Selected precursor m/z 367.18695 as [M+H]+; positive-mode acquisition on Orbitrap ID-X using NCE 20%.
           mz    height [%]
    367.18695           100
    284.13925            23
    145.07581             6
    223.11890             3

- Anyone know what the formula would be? C19H22N6O2
- Determine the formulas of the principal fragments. 284.13925 C16H18N3O2+, 223.11890 C10H15N4O2+, 145.07581 C9H9N2+
- Best-matching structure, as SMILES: Cn1ncnc1C(=O)NC1CC(Cn2ccnc2-c2ccccc2)CC1O
